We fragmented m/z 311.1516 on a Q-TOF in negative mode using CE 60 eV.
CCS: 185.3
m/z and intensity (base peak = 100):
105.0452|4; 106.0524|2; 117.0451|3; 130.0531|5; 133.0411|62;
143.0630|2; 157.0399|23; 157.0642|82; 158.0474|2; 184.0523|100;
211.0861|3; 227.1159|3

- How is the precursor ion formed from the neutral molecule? [M-H]-
- Best-fit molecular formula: C17H20N4O2
- What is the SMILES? CC1(C(=O)Nc2ccc(-n3ccc(C(N)=O)n3)cc2)CCCC1
- Annotated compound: 1-[4-(1-methylcyclopentaneamido)phenyl]-1H-pyrazole-3-carboxamide
